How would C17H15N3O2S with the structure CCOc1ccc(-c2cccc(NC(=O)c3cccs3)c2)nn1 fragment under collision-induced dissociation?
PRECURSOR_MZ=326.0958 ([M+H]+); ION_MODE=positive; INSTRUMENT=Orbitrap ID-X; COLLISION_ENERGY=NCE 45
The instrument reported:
85.0104	6
110.9897	100
130.0649	3
171.0551	7
186.0661	4
214.0611	19
280.0539	3
298.0645	44
326.0957	5
